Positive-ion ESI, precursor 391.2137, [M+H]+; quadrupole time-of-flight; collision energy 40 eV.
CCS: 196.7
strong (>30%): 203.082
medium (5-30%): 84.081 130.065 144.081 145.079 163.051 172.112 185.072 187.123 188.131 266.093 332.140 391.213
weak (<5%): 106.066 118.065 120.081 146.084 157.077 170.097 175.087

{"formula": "C23H26N4O2", "smiles": "Cc1cc(C(=O)N2CC3CCCN3Cc3ccccc32)c2c(C(C)C)noc2n1"}
